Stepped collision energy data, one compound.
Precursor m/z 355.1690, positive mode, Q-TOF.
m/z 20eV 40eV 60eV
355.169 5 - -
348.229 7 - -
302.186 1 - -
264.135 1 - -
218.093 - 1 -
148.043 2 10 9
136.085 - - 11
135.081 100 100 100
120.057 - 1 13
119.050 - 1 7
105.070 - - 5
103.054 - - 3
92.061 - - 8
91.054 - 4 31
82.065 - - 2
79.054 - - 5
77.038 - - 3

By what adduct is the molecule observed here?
[M+H]+
Assign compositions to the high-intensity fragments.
148.043 C5H10NO2S+; 135.081 C9H11O+; 120.057 C8H8O+; 91.054 C7H7+
Provide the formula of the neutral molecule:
C17H26N2O4S
Inferred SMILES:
COc1ccc(CN(C)C(=O)CC2CS(=O)(=O)CCN2C)cc1C
